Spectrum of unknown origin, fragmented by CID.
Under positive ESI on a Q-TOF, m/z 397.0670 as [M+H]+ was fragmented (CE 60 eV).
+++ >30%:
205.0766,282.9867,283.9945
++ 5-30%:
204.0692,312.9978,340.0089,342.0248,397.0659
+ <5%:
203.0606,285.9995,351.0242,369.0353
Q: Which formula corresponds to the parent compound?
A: C19H17BrN4O
Q: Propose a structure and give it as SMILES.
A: NC1CCN(C(=O)c2cc(-c3ccncc3)nc3ccc(Br)cc23)C1
